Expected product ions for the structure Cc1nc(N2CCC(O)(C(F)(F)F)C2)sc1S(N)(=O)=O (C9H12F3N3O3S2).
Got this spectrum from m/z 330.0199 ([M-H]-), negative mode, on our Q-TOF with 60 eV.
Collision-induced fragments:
77.966|1.000 = NO2S-
79.981|0.127 = H2NO2S-
70.996|0.061
63.963|0.035 = O2S-
Collision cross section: 167.6
